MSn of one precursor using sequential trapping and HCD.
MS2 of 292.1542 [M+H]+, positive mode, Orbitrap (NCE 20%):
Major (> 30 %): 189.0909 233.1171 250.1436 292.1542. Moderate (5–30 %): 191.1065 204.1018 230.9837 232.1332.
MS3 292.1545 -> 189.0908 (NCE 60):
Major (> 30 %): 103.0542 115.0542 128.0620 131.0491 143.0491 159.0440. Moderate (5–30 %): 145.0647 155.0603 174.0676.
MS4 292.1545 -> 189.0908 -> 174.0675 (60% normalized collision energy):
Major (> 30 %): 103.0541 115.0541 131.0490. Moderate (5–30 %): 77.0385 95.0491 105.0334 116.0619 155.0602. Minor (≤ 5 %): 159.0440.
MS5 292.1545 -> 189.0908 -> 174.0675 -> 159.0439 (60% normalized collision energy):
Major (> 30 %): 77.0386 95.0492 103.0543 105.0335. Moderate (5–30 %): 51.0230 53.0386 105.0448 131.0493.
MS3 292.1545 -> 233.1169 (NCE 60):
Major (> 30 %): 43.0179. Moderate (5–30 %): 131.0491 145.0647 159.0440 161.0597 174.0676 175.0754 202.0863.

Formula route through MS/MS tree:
C16H22NO4+ -(C4H9NO2)-> C12H13O2+ -(CH3)-> C11H10O2+ -(CH3)-> C10H7O2+
C16H22NO4+ -(C2H5NO)-> C14H17O3+
FORMULA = C16H21NO4
SMILES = COc1ccc(OC)c2c1CCC(NC(C)=O)(C(C)=O)C2
